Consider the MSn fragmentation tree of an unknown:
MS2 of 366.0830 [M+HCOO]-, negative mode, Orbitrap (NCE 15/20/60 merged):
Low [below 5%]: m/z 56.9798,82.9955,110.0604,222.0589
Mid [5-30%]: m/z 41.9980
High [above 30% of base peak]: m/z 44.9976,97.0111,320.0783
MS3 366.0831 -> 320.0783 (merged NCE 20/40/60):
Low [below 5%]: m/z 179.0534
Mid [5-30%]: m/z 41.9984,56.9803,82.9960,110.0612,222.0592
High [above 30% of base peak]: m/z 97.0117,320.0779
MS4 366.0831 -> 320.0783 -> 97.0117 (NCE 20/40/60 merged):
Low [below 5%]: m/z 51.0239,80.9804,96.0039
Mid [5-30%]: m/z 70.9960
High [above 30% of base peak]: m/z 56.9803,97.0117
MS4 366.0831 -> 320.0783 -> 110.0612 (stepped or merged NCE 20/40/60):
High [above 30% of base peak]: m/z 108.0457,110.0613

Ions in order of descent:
C17H20NO4S2- -(CH2O2)-> C16H18NO2S2- -(C11H13NO2S)-> C5H5S-
C17H20NO4S2- -(CH2O2)-> C16H18NO2S2- -(C10H10OS2)-> C6H8NO-
{"formula": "C16H19NO2S2", "smiles": "Cc1csc(C(=O)NC(c2cccs2)C2CCOCC2)c1"}
